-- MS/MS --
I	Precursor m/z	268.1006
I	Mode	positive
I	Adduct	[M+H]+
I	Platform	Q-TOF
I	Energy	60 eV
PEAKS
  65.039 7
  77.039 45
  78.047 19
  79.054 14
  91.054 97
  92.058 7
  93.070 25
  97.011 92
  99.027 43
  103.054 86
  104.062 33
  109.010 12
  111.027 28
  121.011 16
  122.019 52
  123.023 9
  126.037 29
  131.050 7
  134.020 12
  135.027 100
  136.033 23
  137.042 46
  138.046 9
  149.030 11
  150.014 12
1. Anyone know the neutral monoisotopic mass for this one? 267.0929
2. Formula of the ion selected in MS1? C13H18NO3S+
3. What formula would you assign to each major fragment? 137.042 C8H9S+, 135.027 C8H7S+, 122.019 C7H6S+, 99.027 C5H7S+, 97.011 C5H5S+
4. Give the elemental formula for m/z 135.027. C8H7S+
5. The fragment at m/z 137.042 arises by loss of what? C5H9NO3
6. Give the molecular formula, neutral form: C13H17NO3S
7. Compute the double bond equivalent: 6
8. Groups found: carboxylic acid, lactam, thiophene
9. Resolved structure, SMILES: Cc1ccc(C2C(C(=O)O)CC(=O)N2C(C)C)s1
